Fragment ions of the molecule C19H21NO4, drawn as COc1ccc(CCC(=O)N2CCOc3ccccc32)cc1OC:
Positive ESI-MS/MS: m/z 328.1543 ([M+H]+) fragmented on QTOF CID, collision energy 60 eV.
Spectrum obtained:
(77.039 13) "C6H5+"|(90.047 15) "C7H6+"|(91.054 19) "C7H7+"|(106.041 14) "C7H6O+"|(106.066 14) "C7H8N+"|(107.050 92) "C7H7O+"|(135.044 26) "C8H7O2+"|(151.076 100) "C9H11O2+"
Ion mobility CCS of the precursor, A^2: 180.1
